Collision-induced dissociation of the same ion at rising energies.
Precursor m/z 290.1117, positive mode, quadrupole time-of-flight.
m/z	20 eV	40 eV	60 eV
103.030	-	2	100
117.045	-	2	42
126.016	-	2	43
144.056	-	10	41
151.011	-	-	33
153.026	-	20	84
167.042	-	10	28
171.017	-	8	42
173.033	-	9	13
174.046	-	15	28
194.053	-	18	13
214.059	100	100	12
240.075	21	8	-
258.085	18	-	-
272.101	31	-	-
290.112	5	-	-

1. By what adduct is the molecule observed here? [M+H]+
2. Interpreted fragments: 272.101 C12H13F3N3O+; 258.085 C11H11F3N3O+; 240.075 C11H9F3N3+; 214.059 C9H7F3N3+; 194.053 C9H6F2N3+; 174.046 C9H5FN3+; 173.033 C7H4F3N2+; 171.017 C7H2F3N2+
3. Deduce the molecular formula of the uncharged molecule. C12H14F3N3O2
4. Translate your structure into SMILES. COCC(O)CN(C)c1nc(C(F)(F)F)ccc1C#N
5. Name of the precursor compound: 2-[(2-hydroxy-3-methoxypropyl)(methyl)amino]-6-(trifluoromethyl)pyridine-3-carbonitrile
